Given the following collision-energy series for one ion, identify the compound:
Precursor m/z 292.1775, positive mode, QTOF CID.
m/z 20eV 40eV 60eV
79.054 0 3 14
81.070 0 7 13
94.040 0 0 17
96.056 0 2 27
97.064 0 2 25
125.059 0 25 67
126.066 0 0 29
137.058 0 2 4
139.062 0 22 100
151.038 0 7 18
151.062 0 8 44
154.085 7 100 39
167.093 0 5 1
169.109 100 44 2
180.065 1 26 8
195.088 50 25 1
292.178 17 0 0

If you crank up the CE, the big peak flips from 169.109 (C7H13N4O+) to 139.062 (C5H7N4O+).
{"adduct": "[M+H]+", "fragments": "195.088 C8H11N4O2+; 180.065 C7H8N4O2+; 169.109 C7H13N4O+; 151.062 C6H7N4O+; 151.038 C6H5N3O2+; 139.062 C5H7N4O+; 126.066 C5H8N3O+; 96.056 C4H6N3+", "formula": "C14H21N5O2", "smiles": "c1(OC)ncnc(N(C)C)c1NC(=O)NC1CC=CCC1"}
